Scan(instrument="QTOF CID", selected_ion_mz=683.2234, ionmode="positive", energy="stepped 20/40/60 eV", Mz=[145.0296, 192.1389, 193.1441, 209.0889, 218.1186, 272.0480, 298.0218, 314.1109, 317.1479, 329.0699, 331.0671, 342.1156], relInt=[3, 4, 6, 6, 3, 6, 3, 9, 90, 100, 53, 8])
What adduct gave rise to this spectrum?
[2M+H]+
What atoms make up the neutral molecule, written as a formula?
C17H13F2N5O
Detected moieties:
amide; benzene ring; aryl fluoride
Output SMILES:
O=C(c1ccc(-n2cnnn2)cc1)N1CCCc2cc(F)c(F)cc21
Common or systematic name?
6,7-difluoro-1-[4-(1H-1,2,3,4-tetrazol-1-yl)benzoyl]-1,2,3,4-tetrahydroquinoline
